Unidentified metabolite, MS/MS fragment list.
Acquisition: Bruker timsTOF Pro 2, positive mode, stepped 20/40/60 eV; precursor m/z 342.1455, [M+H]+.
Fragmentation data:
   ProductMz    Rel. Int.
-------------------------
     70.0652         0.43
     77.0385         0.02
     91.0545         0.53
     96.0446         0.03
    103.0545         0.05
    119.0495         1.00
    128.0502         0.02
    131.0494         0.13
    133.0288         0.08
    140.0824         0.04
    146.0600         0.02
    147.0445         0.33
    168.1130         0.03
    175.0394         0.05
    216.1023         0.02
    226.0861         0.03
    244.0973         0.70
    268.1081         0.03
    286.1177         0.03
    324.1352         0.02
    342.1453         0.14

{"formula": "C18H19N3O4", "groups": "lactone, amide, benzene ring, pyrrolidine", "smiles": "CCc1nc(C2CCCN2C(=O)C2Cc3ccccc3C(=O)O2)no1"}
